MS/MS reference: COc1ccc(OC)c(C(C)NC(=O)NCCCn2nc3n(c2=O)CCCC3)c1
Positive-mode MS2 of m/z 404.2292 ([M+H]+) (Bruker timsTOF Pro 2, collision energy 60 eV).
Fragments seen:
| m/z | rel. int. |
|---|---|
| 150.068 | 999 |
| 152.083 | 781 |
| 180.114 | 358 |
| 135.045 | 326 |
| 105.071 | 270 |
| 165.092 | 247 |
| 103.055 | 115 |
| 79.055 | 90 |
| 135.081 | 86 |
| 120.058 | 78 |
| 77.039 | 66 |
| 223.120 | 37 |
| 107.050 | 28 |
| 82.065 | 27 |
